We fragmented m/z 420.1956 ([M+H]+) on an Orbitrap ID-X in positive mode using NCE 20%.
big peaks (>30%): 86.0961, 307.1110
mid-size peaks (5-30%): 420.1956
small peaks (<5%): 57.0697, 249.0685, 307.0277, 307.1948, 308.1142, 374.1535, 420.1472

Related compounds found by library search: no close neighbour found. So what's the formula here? C21H29N3O4S. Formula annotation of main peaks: 307.1110 C15H19N2O3S+; 86.0961 C5H12N+. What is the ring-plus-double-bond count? 9. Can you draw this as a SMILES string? CCOC(=O)c1sc2nc3c(cc2c1NC(=O)CNCC(C)C)COC(C)(C)C3.
